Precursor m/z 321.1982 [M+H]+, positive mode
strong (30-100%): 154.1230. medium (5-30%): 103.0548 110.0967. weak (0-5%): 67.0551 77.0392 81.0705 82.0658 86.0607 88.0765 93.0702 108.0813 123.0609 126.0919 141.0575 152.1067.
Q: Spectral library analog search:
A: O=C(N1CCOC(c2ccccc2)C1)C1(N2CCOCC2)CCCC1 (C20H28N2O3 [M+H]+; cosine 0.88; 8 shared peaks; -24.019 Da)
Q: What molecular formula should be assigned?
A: C18H25FN2O2
Q: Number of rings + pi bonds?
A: 7
Q: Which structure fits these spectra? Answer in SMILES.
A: O=C(NCCc1ccc(F)cc1)C1(N2CCOCC2)CCCC1
Q: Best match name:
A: N-[2-(4-fluorophenyl)ethyl]-1-(morpholin-4-yl)cyclopentane-1-carboxamide
Q: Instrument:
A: Bruker timsTOF Pro 2
Q: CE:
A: 60 eV
Q: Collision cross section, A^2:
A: 172.5
